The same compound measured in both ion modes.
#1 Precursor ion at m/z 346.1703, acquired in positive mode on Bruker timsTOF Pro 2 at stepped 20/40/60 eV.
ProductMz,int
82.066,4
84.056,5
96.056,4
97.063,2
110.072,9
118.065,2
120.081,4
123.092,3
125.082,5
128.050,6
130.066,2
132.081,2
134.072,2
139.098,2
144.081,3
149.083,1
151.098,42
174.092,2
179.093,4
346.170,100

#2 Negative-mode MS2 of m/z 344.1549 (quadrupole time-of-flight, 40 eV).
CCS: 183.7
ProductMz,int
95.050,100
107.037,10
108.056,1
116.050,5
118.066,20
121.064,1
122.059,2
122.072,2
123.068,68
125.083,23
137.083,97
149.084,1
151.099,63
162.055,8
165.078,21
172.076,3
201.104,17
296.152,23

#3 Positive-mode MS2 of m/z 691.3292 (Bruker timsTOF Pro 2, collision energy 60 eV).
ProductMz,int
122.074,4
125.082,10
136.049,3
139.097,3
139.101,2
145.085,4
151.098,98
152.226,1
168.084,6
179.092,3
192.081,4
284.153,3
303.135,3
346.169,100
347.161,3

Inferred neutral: 345.1630 from 346.1703 as [M+H]+, 345.1622 from 344.1549 as [M-H]-, 345.1610 from 691.3292 as [2M+H]+
FORMULA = C17H23N5OS
FRAGMENTS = from the [2M+H]+ precursor, 346.169 C17H24N5OS+; 168.084 C9H14NS+; 151.098 C7H11N4+; 136.049 C6H6N3O+; 125.082 C5H9N4+
SMILES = CSCCc1ccccc1NC(=O)C1Cn2c(C)nnc2CN1C
NAME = 3,7-dimethyl-N-{2-[2-(methylsulfanyl)ethyl]phenyl}-5H,6H,7H,8H-[1,2,4]triazolo[4,3-a]pyrazine-6-carboxamide
